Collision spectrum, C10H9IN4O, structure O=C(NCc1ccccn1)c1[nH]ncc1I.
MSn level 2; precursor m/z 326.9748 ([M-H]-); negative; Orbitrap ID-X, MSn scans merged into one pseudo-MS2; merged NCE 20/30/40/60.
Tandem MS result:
strong (>30%): 126.9050 [I-] 192.9264 [C3H2IN2-]
medium (5-30%): 165.9159 326.9744 [C10H8IN4O-]
weak (<5%): 65.0141 [C3HN2-]
